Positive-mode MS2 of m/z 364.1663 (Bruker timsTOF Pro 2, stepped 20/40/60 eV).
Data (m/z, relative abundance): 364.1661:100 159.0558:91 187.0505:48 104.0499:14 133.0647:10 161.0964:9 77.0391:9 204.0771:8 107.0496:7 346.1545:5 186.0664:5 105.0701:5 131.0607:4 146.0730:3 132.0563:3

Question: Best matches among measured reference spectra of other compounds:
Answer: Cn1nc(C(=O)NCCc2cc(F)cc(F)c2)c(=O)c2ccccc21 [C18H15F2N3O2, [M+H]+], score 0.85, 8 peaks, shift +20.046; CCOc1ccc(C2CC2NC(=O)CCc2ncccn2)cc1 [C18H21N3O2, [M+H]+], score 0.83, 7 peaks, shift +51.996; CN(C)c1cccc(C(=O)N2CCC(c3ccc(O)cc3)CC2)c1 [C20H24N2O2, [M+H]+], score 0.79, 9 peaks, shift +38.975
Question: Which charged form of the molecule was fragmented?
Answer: [M+H]+
Question: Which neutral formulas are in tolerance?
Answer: C21H21N3O3 (+2.0 ppm), C11H19F6N7 (-4.4 ppm), C18H25N3O3S (-7.3 ppm), C12H24F3N3O6 (-7.4 ppm), C12H28F2N3O3PS (+9.1 ppm); 71 CHNOPSFCl formulas within 10 ppm
Question: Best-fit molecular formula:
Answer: C21H21N3O3
Question: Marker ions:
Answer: 77.0391 = phenyl
Question: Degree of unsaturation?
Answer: 13
Question: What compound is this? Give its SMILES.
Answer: Cn1nc(C(=O)N2CCCCC2c2cccc(O)c2)c(=O)c2ccccc21
